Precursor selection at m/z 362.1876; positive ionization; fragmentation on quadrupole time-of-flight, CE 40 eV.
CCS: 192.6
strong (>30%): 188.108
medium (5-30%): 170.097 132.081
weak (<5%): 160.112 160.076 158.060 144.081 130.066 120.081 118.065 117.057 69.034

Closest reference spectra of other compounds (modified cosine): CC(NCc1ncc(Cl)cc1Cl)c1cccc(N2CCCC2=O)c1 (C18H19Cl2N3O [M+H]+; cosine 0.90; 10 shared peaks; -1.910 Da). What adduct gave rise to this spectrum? [M+H]+. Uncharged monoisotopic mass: 361.1790. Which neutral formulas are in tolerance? C17H26F3N3S (+1.0 ppm), C22H23N3O2 (+3.6 ppm), C17H23F4N3O (+7.2 ppm), C9H28ClN9O2S (+7.8 ppm), C16H28ClN3O4 (+9.7 ppm); 54 CHNOPSFCl formulas within 10 ppm. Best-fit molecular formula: C22H23N3O2. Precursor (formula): C22H24N3O2+. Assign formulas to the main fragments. 188.108 C12H14NO+; 170.097 C12H12N+; 158.060 C10H8NO+; 144.081 C10H10N+; 132.081 C9H10N+. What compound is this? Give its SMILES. Cc1ccc2[nH]c(C(=O)NC(C)c3cccc(N4CCCC4=O)c3)cc2c1.
